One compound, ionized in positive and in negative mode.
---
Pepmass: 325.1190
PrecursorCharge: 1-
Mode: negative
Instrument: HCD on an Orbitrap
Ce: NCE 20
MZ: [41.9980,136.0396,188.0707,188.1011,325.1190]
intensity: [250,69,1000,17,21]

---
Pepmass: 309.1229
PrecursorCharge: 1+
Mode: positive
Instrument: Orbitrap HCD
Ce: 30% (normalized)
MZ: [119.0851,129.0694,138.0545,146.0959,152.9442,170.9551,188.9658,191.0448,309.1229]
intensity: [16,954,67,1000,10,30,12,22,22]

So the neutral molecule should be 326.1263 from 325.1190 as [M-H]-; 326.1262 from 309.1229 as [M+H-H2O]+.
{"formula": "C18H18N2O4", "fragments": "from the [M-H]- precursor, 188.0707 C11H10NO2-, 136.0396 C7H6NO2-, 41.9980 CNO-", "smiles": "O=C(NCC1(O)CCc2ccccc21)Nc1ccc2c(c1)OCO2"}
